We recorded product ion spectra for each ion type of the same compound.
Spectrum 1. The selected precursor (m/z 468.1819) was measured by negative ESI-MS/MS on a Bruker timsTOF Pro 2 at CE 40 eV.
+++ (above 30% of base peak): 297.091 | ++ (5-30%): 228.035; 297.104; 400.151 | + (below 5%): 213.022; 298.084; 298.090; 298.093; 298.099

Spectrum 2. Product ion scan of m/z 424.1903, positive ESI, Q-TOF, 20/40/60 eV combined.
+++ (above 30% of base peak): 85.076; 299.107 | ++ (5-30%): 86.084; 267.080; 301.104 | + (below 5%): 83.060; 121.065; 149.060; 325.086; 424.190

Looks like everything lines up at 423.1837 from 468.1819 as [M+HCOO]-; 423.1830 from 424.1903 as [M+H]+ neutral.
Q: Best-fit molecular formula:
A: C20H29N3O5S
Q: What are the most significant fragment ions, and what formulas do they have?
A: from the [M+H]+ precursor, 299.107 C13H19N2O4S+, 149.060 C9H9O2+, 86.084 C4H10N2+, 85.076 C4H9N2+
Q: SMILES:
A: N1(C(=O)NC2CCCCC2)CCN(S(=O)(=O)c2cc(C(=O)OC)ccc2C)CC1
